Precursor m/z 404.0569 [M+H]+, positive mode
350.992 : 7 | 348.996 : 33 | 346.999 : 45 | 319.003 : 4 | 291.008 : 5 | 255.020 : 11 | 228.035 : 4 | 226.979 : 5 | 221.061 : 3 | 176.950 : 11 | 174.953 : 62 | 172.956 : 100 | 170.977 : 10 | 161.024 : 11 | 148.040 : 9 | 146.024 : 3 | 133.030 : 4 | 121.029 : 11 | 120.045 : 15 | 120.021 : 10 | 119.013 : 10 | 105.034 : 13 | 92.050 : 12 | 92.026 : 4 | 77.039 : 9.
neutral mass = 403.0490
formula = C19H15Cl2N3O3
smiles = O=C(NC1CC1)c1cccc(OCc2nnc(-c3ccc(Cl)cc3Cl)o2)c1
instrument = Bruker timsTOF Pro 2
collision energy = 40 eV
ccs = 193.1
